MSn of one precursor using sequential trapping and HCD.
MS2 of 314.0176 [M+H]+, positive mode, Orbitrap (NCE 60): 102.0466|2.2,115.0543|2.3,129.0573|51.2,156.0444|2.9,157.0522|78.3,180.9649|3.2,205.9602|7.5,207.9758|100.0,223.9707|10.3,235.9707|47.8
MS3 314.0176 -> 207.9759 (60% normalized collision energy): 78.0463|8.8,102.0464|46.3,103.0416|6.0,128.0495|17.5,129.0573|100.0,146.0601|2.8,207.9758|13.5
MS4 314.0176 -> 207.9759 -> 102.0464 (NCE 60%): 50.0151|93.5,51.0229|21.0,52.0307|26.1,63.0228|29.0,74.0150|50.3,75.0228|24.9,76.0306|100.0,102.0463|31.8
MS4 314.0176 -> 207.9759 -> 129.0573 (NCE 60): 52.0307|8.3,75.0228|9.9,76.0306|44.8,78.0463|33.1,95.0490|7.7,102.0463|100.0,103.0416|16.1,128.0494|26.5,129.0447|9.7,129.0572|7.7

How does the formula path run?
C16H13BrNO+ -(C7H6O)-> C9H7BrN+ -(Br)-> C9H7N+
Formula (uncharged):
C16H12BrNO
Give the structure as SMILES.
O=c1[nH]c2ccc(Br)cc2cc1Cc1ccccc1
